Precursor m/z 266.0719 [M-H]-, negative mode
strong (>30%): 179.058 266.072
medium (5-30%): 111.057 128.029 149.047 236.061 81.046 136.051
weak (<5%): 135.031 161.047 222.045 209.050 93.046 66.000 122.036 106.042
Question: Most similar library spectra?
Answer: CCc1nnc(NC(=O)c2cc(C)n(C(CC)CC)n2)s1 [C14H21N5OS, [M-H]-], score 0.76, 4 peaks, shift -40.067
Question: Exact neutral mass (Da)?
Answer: 267.0790
Question: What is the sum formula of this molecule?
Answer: C10H13N5O2S
Question: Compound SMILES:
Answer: CCc1nnc(NC(=O)c2cnn(CCO)c2)s1
Question: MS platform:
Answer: Bruker timsTOF Pro 2
Question: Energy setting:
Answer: stepped 20/40/60 eV
Question: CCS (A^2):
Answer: 165.6
